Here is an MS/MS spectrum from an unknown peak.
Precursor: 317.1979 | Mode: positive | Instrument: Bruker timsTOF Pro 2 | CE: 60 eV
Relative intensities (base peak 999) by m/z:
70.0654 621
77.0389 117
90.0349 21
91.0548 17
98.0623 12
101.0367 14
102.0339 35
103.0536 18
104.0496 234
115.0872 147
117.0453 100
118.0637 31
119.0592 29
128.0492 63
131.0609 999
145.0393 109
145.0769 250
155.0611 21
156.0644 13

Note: [M+H]+ assumed; M = 317.1979 - 1.0073 = 316.1906 Da.
18 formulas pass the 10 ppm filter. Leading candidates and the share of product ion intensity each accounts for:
C10H24N10S 0.0 ppm, 36%
C8H26FN8O2P +1.9 ppm, 40%
C17H24N4O2 +2.2 ppm, 97%
C10H21FN10O +7.1 ppm, 45%
C12H22F2N8 -9.3 ppm, 40%
The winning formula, C17H24N4O2, shows a +2.2 ppm deviation and RDBE 8.
Consistent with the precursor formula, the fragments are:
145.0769 C9H9N2+, loss of C8H16N2O2
145.0393 C8H5N2O+, loss of C9H20N2O
131.0609 C8H7N2+, loss of C9H18N2O2
128.0492 C9H6N+, loss of C8H19N3O2
117.0453 C7H5N2+, loss of C10H20N2O2
115.0872 C5H11N2O+, loss of C12H14N2O
104.0496 C7H6N+, loss of C10H19N3O2
77.0389 C6H5+, loss of C11H20N4O2; phenyl
70.0654 C4H8N+, loss of C13H17N3O2
Rough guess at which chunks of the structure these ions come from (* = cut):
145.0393 *C(=O)Nc1ccccc1C#N
117.0453 *Nc1ccccc1C#N
104.0496 *c1ccccc1C#N
77.0389 *c1ccccc1*
Assigned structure CC(C(=O)Nc1ccccc1C#N)N(C)CC(=O)NC(C)(C)C; molecular formula C17H24N4O2.
